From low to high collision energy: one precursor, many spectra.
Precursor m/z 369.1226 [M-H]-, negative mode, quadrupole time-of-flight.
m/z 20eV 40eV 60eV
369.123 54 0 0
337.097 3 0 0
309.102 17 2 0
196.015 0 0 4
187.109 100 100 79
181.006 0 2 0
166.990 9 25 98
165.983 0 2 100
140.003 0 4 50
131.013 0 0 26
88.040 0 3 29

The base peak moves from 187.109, C8H15N2O3-, at the lowest energy to 165.983, C8H3ClO2-, at the highest.
Question: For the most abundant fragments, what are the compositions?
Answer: 309.102 C15H18ClN2O3-; 187.109 C8H15N2O3-; 166.990 C8H4ClO2-; 165.983 C8H3ClO2-; 140.003 C7H5ClO-; 131.013 C8H3O2-; 88.040 C3H6NO2-
Question: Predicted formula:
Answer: C17H23ClN2O5
Question: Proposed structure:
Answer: COc1ccc(Cl)cc1CC(=O)N1CCOC(CN(C)CC(=O)O)C1
Question: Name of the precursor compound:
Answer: 2-[({4-[2-(5-chloro-2-methoxyphenyl)acetyl]morpholin-2-yl}methyl)(methyl)amino]acetic acid
